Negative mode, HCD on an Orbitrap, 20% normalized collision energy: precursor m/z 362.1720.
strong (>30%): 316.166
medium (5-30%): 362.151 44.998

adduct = [M+HCOO]-
neutral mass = 317.1739
candidate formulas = C17H23N3O3 (-0.5 ppm), C8H25FN7O3P (-0.8 ppm), C11H24N7O2P (+2.8 ppm); 13 CHNOPSFCl formulas within 5 ppm
formula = C17H23N3O3
precursor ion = C18H24N3O5-
